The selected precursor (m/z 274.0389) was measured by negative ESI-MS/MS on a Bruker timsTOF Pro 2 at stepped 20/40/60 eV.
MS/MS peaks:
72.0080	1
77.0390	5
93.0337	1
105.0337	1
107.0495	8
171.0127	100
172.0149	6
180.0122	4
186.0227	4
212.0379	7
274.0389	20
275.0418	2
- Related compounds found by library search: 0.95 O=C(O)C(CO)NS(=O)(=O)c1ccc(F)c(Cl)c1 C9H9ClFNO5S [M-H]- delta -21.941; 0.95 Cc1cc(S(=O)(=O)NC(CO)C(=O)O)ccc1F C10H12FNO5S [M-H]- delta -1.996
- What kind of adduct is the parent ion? [M-H]-
- exact_mass_neutral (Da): 275.0464
- Which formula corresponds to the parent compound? C10H13NO6S
- Which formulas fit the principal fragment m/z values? 212.0379 C9H10NO3S-; 171.0127 C7H7O3S-; 107.0495 C7H7O-
- Proposed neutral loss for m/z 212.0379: CH2O3
- What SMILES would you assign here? COc1ccccc1S(=O)(=O)NC(CO)C(=O)O
- Name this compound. (2R)-3-hydroxy-2-(2-methoxybenzenesulfonamido)propanoic acid
